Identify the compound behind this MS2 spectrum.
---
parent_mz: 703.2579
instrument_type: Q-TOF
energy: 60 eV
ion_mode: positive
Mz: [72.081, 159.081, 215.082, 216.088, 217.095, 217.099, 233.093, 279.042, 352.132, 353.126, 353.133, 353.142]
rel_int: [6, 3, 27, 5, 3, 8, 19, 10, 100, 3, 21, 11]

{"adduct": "[2M+H]+", "precursor_ion": "C32H43N6O8S2+", "formula": "C16H21N3O4S", "rdbe": "8", "name": "6-(diethylsulfamoyl)-2-hydroxy-N,N-dimethylquinoline-4-carboxamide", "smiles": "C(=O)(c1cc(O)nc2ccc(S(=O)(=O)N(CC)CC)cc12)N(C)C"}
